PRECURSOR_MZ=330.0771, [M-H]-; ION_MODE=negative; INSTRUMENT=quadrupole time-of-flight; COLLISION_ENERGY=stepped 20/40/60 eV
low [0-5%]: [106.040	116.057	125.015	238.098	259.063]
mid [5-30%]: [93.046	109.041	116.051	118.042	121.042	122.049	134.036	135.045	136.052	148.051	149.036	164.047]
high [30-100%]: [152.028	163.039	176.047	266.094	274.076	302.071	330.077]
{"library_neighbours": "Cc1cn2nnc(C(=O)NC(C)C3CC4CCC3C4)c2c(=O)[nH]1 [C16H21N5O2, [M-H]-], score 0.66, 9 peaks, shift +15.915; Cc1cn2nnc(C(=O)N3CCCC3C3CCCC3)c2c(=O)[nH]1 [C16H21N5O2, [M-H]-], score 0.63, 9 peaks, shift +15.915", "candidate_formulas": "C15H14ClN5O2 (+2.3 ppm), C17H14FNO5 (-3.7 ppm), C14H22NO2PS2 (+4.3 ppm); 75 CHNOPSFCl formulas within 10 ppm", "formula": "C15H14ClN5O2", "smiles": "Cc1cn2nnc(C(=O)NCCc3ccccc3Cl)c2c(=O)[nH]1", "name": "N-[2-(2-chlorophenyl)ethyl]-6-methyl-4-oxo-4H,5H-[1,2,3]triazolo[1,5-a]pyrazine-3-carboxamide"}
